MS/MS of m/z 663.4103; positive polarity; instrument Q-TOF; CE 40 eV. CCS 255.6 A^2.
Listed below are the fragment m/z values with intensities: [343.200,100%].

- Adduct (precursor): [2M+Na]+
- Monoisotopic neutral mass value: 320.2100
- What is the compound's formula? C18H28N2O3
